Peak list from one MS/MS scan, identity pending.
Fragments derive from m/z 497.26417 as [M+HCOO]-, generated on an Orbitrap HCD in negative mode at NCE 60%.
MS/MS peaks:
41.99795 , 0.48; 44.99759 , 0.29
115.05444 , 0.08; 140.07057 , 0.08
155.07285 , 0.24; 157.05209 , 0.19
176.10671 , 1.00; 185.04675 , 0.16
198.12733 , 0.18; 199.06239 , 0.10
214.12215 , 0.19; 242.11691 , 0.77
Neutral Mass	452.2675
Formula	C27H36N2O4
Smiles	COC(=O)C(CC(C)C)NC(=O)C(Cc1ccccc1)NC(=O)c1ccc(C(C)(C)C)cc1
